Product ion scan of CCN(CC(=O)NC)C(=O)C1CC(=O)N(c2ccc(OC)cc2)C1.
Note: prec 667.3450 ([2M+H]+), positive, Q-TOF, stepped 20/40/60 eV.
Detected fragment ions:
s (>30%): 334.176 303.134 275.139. m (5-30%): 199.109 136.076. w (<5%): 190.086 168.066 134.060.
Collision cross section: 249.9
